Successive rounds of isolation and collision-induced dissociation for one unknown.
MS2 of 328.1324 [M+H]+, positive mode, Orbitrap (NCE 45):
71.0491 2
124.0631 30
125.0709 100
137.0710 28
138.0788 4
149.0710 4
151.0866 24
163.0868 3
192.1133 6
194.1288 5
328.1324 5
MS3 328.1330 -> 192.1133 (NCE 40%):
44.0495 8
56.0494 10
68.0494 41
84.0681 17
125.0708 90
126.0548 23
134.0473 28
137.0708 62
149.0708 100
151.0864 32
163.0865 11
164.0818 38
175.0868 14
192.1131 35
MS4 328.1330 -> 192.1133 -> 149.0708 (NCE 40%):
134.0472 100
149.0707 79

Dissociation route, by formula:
C14H22N3O4S+ -(C4H8O3S)-> C10H14N3O+ -(C2H5N)-> C8H9N2O+
formula: C14H21N3O4S
smiles: COc1ccnc(N2CCN(S(=O)(=O)C3CCOC3)CC2)c1
